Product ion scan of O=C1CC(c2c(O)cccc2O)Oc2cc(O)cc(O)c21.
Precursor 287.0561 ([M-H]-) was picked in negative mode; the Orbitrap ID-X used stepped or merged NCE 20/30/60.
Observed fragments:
strong (>30%): 57.034 125.024
medium (5-30%): 133.029 135.045 161.024 287.055
weak (<5%): 41.003 65.003 67.019 83.014 91.055
